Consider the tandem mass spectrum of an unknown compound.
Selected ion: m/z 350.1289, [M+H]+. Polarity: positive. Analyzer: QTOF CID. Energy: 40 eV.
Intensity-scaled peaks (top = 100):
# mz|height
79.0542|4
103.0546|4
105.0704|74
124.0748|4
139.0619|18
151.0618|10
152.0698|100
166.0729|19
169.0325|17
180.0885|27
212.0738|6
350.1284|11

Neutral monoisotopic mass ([M+H]+): 350.1289 - 1.0073 = 349.1216 Da
Accurate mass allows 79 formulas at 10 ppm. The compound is C15H19N5O3S (+2.2 ppm, 9 rings plus double bonds).
Peak-by-peak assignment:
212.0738 C10H14NO2S+, loss of C5H6N4O
180.0885 C7H10N5O+, loss of C8H10O2S
169.0325 C8H9O2S+, loss of C7H11N5O
166.0729 C6H8N5O+, loss of C9H12O2S
151.0618 C6H7N4O+, loss of C9H13NO2S
139.0619 C5H7N4O+, loss of C10H13NO2S
105.0704 C8H9+, loss of C7H11N5O3S
103.0546 C8H7+, loss of C7H13N5O3S
79.0542 C6H7+, loss of C9H13N5O3S
Structural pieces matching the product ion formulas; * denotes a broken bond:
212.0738 *CN(C)S(=O)(=O)c1ccccc1CC
180.0885 *N(C)Cc1nnc2n1CCNC2=O
169.0325 *S(=O)(=O)c1ccccc1CC
166.0729 *N(*)Cc1nnc2n1CCNC2=O
Formula C15H19N5O3S - structure n12c(CN(C)S(=O)(=O)c3ccccc3CC)nnc1C(=O)NCC2.
